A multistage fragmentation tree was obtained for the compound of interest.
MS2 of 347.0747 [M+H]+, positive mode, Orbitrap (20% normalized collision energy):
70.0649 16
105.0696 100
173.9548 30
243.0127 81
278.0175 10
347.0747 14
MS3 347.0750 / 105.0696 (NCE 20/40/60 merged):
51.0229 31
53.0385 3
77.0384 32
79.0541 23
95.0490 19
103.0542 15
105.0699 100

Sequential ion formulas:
C17H20BrN2O+, minus C9H11BrN2O gives C8H9+
- Neutral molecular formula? C17H19BrN2O
- SMILES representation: CC(c1ccccc1)N1CCC(Oc2ccncc2Br)C1
